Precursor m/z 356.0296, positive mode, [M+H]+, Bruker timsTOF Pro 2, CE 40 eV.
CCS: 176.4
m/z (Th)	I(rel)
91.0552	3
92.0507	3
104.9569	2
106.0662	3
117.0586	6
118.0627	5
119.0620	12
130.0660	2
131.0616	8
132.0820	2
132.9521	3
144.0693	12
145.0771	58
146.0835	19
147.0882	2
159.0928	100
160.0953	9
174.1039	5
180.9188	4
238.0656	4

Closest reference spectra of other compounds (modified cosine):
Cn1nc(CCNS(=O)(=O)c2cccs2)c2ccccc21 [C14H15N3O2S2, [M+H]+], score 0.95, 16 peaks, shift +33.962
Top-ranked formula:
C14H14ClN3O2S2
Substructures:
sulfonamide; benzene ring; thiophene; pyrazole; aryl chloride
Structure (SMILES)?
Cn1nc(CCNS(=O)(=O)c2ccc(Cl)s2)c2ccccc21
